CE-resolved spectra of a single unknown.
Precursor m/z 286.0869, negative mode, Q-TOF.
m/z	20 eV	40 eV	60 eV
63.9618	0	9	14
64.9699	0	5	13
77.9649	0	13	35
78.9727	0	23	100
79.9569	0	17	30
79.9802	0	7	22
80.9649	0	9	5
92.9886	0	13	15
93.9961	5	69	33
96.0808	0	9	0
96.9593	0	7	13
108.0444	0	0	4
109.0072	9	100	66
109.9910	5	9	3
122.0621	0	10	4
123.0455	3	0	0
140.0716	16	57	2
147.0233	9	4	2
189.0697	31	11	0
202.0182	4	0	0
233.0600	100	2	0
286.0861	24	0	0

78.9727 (HNO2S-) becomes the base peak at high energy, while 233.0600 (C8H13N2O4S-) holds that role at low energy.
Q: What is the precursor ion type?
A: [M-H]-
Q: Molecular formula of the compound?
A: C11H17N3O4S
Q: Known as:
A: rac-(1R,4S,5S)-2-[(2-cyanoethyl)(methyl)sulfamoyl]-5-methyl-2-azabicyclo[2.1.1]hexane-1-carboxylic acid
Q: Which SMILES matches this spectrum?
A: CC1C2CN(S(=O)(=O)N(C)CCC#N)C1(C(=O)O)C2
